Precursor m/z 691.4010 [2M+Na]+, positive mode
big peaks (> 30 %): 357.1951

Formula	C19H27FN2O2
Precursor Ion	C38H54F2N4NaO4+
Fragments	357.1951 C19H27FN2NaO2+
Rdbe	7
Instrument	Bruker timsTOF Pro 2
Collision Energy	40 eV
Ccs	248.8
